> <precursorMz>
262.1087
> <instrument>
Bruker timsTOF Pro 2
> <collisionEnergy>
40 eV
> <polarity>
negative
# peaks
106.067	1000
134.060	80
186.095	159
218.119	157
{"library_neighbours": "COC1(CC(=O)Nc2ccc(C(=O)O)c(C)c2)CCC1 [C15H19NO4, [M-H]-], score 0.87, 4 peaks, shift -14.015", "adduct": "[M-H]-", "formula": "C14H17NO4", "precursor_ion": "C14H16NO4-", "fragments": "218.119 C13H16NO2-, 134.060 C8H8NO-, 106.067 C7H8N-", "neutral_losses": "CO2 (carbon dioxide) to 218.119", "smiles": "COC(C(=O)Nc1ccc(C(=O)O)c(C)c1)C1CC1", "name": "4-(2-cyclopropyl-2-methoxyacetamido)-2-methylbenzoic acid"}
